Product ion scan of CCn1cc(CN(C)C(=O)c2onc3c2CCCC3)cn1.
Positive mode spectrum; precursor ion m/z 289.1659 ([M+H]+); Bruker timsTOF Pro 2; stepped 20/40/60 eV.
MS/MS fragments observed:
ABUNDANT, > 30 % at m/z 81.0449 [C4H5N2+] 109.0764 [C6H9N2+] 289.1669 [C15H21N4O2+].
LESS ABUNDANT, 5–30 % at m/z 150.0554 [C8H8NO2+].
LOW ABUNDANCE, ≤ 5 % at m/z 80.0134 [C4H2NO+] 122.0603 [C7H8NO+] 138.1029 [C7H12N3+] 193.0975 [C10H13N2O2+].
